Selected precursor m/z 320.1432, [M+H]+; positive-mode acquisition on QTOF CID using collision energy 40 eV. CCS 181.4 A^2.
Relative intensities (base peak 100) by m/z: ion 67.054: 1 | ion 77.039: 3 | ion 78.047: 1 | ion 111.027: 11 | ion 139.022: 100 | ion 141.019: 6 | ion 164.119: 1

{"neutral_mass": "319.1354", "precursor_ion": "C16H22N3O2S+", "fragments": "139.022 C7H7OS+; 111.027 C6H7S+", "formula": "C16H21N3O2S", "rdbe": "8", "smiles": "n1(C)ncc(C2OCCC2NC(=O)c2cc(C)sc2C)c1C"}
